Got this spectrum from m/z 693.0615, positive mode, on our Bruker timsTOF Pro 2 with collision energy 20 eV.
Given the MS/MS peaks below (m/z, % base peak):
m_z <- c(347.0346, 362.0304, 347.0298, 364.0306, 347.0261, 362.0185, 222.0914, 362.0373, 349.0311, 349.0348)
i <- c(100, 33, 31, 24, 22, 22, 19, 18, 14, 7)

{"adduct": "[2M+H]+", "neutral_mass": "346.0257", "formula": "C13H12F2N2O3S2"}
